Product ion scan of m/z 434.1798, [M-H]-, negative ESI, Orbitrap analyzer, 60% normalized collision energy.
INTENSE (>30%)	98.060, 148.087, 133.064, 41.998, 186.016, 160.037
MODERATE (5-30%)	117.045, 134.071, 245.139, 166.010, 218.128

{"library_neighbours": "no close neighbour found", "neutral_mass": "435.1882", "formula": "C21H24F3N5O2", "precursor_ion": "C21H23F3N5O2-", "fragments": "148.087 C8H10N3-, 133.064 C7H7N3-, 98.060 C5H8NO-", "diagnostic_ions": "41.998 = cyanate", "smiles": "Cn1c(CNC(=O)C2CCC2)nc2c1CN(C(=O)Nc1ccc(C(F)(F)F)cc1)CC2"}
